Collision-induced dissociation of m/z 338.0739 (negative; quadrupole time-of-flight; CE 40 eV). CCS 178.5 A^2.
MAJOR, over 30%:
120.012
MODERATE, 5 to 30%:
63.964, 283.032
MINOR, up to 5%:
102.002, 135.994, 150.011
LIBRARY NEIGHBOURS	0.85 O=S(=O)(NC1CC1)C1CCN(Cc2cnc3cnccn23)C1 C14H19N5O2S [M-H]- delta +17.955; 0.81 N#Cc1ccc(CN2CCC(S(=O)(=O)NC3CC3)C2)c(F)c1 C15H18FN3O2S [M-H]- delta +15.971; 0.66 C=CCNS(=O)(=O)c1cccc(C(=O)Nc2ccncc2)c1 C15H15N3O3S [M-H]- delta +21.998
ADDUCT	[M-H]-
CANDIDATE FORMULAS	C15H18ClN3O2S (+1.0 ppm), C13H11F6N3O (+1.6 ppm), C10H21ClF3N3S2 (-1.7 ppm), C10H18FN5O3S2 (-6.9 ppm); 90 CHNOPSFCl formulas within 10 ppm
FORMULA	C15H18ClN3O2S
FRAGMENTS	283.032 C12H12ClN2O2S-; 150.011 C8H5ClN-; 120.012 C3H6NO2S-; 63.964 O2S-
SMILES	N#Cc1cc(Cl)ccc1CN1CCC(S(=O)(=O)NC2CC2)C1
NAME	1-[(4-chloro-2-cyanophenyl)methyl]-N-cyclopropylpyrrolidine-3-sulfonamide
